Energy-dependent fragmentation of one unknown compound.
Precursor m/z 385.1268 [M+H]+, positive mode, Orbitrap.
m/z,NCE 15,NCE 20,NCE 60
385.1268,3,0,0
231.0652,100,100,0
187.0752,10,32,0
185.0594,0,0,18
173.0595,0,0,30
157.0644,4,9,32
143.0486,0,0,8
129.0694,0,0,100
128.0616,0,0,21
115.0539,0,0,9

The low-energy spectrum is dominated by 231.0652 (C13H11O4+), the high-energy spectrum by 129.0694 (C10H9+).
Suggest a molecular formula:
C21H20O7
Compound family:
Lignan lactones
Suggested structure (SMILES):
COc1cc(C2c3cc4c(cc3CC3COC(=O)C32)OCO4)cc(OC)c1O
What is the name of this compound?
4'-Demethyldeoxypodophyllotoxin
Which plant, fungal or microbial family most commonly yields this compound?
Berberidaceae
